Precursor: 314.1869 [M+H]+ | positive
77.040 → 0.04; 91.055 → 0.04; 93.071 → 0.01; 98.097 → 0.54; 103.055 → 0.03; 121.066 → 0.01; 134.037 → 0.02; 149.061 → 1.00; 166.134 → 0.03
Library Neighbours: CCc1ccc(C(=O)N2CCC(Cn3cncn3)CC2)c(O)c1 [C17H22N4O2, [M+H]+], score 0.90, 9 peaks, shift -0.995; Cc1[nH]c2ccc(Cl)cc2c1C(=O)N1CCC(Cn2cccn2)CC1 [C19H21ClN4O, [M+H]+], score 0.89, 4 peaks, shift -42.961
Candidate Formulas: C13H26F3N3S (-1.1 ppm), C18H23N3O2 (+1.9 ppm), C16H28NO3P (-3.4 ppm), C13H29FNO4P (-7.0 ppm), C11H28N3O5P (+9.5 ppm); 26 CHNOPSFCl formulas within 10 ppm
Formula: C18H23N3O2
Fragments: 149.061 C9H9O2+, 103.055 C8H7+, 98.097 C6H12N+, 91.055 C7H7+, 77.040 C6H5+
Groups: amide; phenol; benzene ring; piperidine; pyrazole
Smiles: CCc1ccc(C(=O)N2CCC(Cn3cccn3)CC2)c(O)c1
Instrument: Bruker timsTOF Pro 2
Collision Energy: 40 eV
Ccs: 174.3
